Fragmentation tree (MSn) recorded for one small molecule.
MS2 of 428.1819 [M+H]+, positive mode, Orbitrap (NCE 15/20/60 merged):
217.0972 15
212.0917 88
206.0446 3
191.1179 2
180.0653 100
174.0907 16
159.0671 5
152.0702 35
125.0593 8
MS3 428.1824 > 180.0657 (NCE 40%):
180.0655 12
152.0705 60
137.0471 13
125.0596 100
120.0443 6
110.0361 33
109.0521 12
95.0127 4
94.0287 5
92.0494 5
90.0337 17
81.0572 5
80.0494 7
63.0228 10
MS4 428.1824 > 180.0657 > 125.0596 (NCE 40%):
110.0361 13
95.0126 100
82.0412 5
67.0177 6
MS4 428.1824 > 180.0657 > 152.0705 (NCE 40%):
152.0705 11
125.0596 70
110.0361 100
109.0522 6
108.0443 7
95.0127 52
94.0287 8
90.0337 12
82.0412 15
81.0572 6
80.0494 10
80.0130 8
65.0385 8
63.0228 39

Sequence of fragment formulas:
C22H26N3O6+ -(C13H16N2O3)-> C9H10NO3+ -(C2HNO)-> C7H9O2+
C22H26N3O6+ -(C13H16N2O3)-> C9H10NO3+ -(CO)-> C8H10NO2+
Q: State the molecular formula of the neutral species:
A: C22H25N3O6
Q: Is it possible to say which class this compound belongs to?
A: Benzene and substituted derivatives / Benzoic acids and derivatives
Q: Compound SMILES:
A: COC(=O)c1cc(OC)c(OC)cc1NC(=O)NCCc1c[nH]c2ccc(OC)cc12
